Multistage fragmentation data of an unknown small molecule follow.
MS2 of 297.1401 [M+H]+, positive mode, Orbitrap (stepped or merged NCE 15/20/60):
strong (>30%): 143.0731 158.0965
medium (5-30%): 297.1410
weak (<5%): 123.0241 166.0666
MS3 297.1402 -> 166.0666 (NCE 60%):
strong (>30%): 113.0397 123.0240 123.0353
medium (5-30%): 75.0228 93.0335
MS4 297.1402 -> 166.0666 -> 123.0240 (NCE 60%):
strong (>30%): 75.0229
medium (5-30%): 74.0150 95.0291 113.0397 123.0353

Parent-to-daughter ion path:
C18H18FN2O+ -(C9H9N)-> C9H9FNO+ -(C2H5N)-> C7H4FO+
FORMULA	C18H17FN2O
CLASS	Indoles
SMILES	Cc1[nH]c2ccccc2c1CCNC(=O)c1ccccc1F
